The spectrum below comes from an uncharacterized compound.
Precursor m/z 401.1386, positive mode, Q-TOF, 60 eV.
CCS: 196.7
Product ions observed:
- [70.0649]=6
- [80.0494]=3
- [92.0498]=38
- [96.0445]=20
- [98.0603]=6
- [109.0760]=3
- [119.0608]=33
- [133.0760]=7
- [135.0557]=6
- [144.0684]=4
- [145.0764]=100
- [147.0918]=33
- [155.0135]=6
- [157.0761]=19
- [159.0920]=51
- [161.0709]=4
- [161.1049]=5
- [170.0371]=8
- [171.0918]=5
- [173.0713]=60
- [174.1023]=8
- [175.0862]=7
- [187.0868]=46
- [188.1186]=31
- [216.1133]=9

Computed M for [M+H]+: 401.1386 - 1.0073 = 400.1313
Candidates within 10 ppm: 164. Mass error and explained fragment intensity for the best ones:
C18H20N6O3S -1.1 ppm, 100%
C15H18F2N6O5 +1.6 ppm, 100%
C19H26Cl2N2O3 -1.8 ppm, 100%
C20H21ClN4O3 +2.8 ppm, 100%
C20H21ClN4O3 and C18H20N6O3S tie on the fragments. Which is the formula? C20H21ClN4O3 (+2.8 ppm, RDBE 12).
Working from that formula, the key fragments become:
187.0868 C11H11N2O+, loss of C9H11ClN2O2
173.0713 C10H9N2O+, loss of C10H13ClN2O2
159.0920 C10H11N2+, loss of C10H11ClN2O3
147.0918 C9H11N2+, loss of C11H11ClN2O3
145.0764 C9H9N2+, loss of C11H13ClN2O3
119.0608 C7H7N2+, loss of C13H15ClN2O3
92.0498 C6H6N+, loss of C14H16ClN3O3
Fragment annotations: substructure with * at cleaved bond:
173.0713 *Cc1cc(=O)n2cccc(C)c2n1
Formula C20H21ClN4O3 - structure c1cc(OC)c(NC(=O)CN(C)Cc2cc(=O)n3cccc(C)c3n2)cc1Cl.
